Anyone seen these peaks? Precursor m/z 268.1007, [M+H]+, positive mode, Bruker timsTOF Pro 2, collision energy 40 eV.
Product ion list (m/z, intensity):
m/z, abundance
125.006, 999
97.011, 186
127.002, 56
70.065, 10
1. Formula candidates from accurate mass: C13H17NO3S (+1.9 ppm), C9H17NO8 (-7.5 ppm), C12H20Cl2FN (-8.5 ppm); 16 CHNOPSFCl formulas within 10 ppm
2. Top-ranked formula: C13H17NO3S
3. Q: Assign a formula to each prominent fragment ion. 125.006 C6H5OS+, 97.011 C5H5S+
4. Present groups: carboxylic acid; amide; thiophene
5. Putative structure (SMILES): Cc1cscc1C(=O)N(CC(C)C(=O)O)C1CC1
